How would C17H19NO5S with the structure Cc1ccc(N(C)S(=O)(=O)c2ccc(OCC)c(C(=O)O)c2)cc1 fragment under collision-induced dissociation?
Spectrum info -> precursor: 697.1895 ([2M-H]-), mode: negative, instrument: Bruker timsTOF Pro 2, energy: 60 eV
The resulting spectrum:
strong (>30%): 139.9922 141.0014 155.9903 260.0741 276.0683
medium (5-30%): 140.0014 170.0010
